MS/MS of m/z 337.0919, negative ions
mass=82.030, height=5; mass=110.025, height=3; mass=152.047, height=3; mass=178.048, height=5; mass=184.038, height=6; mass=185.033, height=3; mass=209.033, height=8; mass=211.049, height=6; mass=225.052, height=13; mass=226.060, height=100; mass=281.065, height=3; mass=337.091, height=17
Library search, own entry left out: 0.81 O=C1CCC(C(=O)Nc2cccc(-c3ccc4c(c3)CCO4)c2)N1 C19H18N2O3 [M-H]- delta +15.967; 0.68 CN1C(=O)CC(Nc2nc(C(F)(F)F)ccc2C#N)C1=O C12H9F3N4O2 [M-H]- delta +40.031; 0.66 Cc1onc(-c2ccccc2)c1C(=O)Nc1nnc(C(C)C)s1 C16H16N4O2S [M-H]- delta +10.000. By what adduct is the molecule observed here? [M-H]-. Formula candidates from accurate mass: C15H13F3N4O2 (+0.3 ppm), C10H14ClF3N8 (+2.9 ppm), C10H14N10O2S (-8.9 ppm), C12H17F3N4O2S (-9.6 ppm); 86 CHNOPSFCl formulas within 10 ppm. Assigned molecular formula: C15H13F3N4O2. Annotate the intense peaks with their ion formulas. 226.060 C10H7F3N3-, 211.049 C10H6F3N2-, 209.033 C10H4F3N2-. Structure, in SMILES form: O=C1CCC(C(=O)Nc2ccn(-c3cccc(C(F)(F)F)c3)n2)N1. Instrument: Bruker timsTOF Pro 2. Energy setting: 40 eV. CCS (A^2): 181.1.
